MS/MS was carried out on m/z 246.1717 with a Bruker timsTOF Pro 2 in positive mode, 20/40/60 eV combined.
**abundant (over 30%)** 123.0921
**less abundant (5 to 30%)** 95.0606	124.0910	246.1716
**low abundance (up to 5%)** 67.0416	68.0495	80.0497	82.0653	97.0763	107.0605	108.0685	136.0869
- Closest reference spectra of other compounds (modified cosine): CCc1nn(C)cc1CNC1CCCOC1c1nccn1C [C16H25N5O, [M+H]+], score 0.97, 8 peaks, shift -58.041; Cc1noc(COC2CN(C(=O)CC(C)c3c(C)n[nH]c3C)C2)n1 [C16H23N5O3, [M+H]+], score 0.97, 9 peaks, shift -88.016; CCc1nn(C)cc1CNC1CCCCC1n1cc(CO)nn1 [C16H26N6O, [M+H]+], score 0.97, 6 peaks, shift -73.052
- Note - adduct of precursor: [M+H]+
- Which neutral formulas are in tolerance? C13H19N5 (+1.5 ppm), C10H20FN5O (-3.1 ppm), C12H24ClN3 (-5.9 ppm); 4 CHNOPSFCl formulas within 10 ppm
- Formula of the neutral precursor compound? C13H19N5
- Formula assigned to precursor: C13H20N5+
- Putative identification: N-[(3-ethyl-1-methyl-1H-pyrazol-4-yl)methyl]-3,6-dimethylpyrazin-2-amine
- 2D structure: C(C)c1nn(C)cc1CNc1nc(C)cnc1C
